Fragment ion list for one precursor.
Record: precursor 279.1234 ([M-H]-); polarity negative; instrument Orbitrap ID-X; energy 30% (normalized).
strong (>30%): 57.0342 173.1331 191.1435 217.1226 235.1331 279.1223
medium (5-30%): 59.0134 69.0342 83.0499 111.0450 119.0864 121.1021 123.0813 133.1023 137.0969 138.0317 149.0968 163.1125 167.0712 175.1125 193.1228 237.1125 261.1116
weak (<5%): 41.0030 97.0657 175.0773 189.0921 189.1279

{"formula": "C15H20O5", "smiles": "C=C1C(=O)OC2C1CCC(C)C1(CCC(=O)O1)C2(C)O", "main_genus": "Ambrosia"}
